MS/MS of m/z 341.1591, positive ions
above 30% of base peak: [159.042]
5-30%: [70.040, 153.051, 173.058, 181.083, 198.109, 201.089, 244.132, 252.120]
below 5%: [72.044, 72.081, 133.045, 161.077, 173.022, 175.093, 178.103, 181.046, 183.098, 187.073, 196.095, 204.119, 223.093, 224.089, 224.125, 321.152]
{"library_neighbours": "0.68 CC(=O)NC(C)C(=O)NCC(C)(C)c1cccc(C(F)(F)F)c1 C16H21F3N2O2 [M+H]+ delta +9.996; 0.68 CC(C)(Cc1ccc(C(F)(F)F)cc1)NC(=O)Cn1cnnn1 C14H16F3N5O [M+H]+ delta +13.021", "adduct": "[M+H]+", "candidate_formulas": "C18H23ClF2N2 (+0.1 ppm), C16H19F3N4O (+2.1 ppm), C11H26ClN6O2P (-7.4 ppm), C15H27ClF2N2S (-9.8 ppm); 50 CHNOPSFCl formulas within 10 ppm", "formula": "C16H19F3N4O", "precursor_ion": "C16H20F3N4O+", "fragments": "252.120 C14H16F2NO+, 244.132 C13H17F3N+, 198.109 C11H14F2N+", "rdbe": "8", "smiles": "CC(C(=O)NCC(C)(C)c1cccc(C(F)(F)F)c1)n1cncn1", "instrument": "Bruker timsTOF Pro 2", "collision_energy": "40 eV", "ccs": "173.0"}
